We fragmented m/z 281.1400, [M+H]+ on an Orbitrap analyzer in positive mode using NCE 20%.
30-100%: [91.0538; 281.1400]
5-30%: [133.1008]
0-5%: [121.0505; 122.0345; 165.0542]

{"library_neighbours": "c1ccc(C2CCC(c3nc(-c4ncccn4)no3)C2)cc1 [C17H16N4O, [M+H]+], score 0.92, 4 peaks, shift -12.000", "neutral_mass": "280.1324", "formula": "C16H16N4O", "precursor_ion": "C16H17N4O+", "fragments": "133.1008 C10H13+; 121.0505 C5H5N4+; 91.0538 C7H7+", "smiles": "CCC(Cc1ccccc1)c1nc(-c2ncccn2)no1"}
